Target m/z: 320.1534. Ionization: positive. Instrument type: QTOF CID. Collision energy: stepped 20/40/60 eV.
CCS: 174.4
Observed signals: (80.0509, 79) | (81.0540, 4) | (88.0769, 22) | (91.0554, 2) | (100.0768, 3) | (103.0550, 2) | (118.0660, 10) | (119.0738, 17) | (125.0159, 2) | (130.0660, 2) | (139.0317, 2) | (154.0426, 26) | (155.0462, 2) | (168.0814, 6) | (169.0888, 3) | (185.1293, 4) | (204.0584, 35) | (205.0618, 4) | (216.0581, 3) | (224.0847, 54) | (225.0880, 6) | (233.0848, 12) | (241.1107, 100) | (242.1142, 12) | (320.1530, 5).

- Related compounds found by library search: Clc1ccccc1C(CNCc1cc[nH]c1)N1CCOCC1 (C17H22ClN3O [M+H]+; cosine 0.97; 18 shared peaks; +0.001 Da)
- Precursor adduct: [M+H]+
- If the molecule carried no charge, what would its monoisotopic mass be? 319.1451
- Suggest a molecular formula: C17H22ClN3O
- Which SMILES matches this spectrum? Clc1cccc(C(CNCc2cc[nH]c2)N2CCOCC2)c1
